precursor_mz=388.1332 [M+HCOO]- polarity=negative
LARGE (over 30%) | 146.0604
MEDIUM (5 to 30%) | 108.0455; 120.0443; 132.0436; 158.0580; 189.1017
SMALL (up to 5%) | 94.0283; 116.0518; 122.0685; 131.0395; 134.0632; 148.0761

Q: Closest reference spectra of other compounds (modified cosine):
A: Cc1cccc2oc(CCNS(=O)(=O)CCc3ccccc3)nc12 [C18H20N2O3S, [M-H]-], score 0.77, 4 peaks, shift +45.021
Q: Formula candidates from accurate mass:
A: C18H21N3O2S (-1.3 ppm), C14H17N9S (+6.5 ppm), C12H19FN7O2P (+8.2 ppm); 59 CHNOPSFCl formulas within 10 ppm
Q: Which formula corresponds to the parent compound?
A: C18H21N3O2S
Q: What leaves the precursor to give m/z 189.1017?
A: C8H9NO3S
Q: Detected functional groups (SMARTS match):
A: urea, pyridine, piperidine, thiophene
Q: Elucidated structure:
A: Cc1cscc1CNC(=O)N1CC2CC(C1)c1cccc(=O)n1C2
Q: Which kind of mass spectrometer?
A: Bruker timsTOF Pro 2
Q: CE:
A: 60 eV
Q: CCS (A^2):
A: 186.9
